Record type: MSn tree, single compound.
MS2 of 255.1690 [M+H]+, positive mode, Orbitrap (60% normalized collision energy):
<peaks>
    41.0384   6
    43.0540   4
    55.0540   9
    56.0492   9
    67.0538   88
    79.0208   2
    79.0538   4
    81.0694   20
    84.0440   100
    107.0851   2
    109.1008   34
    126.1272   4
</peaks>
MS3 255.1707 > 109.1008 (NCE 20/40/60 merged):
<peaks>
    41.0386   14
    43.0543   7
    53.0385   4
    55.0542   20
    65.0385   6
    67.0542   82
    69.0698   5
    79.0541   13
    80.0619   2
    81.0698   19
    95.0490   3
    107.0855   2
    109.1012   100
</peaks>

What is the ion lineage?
C13H23N2O3+ -(C5H10N2O3)-> C8H13+
Formula: C13H22N2O3
Smiles: C1(C(=O)NCC2(O)CCCC(C)C2)CCC(=O)N1
